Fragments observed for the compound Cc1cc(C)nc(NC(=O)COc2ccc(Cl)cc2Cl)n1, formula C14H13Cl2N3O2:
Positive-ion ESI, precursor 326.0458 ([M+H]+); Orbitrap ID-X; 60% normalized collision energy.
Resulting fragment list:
96.068 12
108.068 5 C6H8N2+
123.079 100
124.087 3 C6H10N3+
125.071 2
136.087 8 C7H10N3+
137.095 4
140.001 7
164.083 4 C8H10N3O+
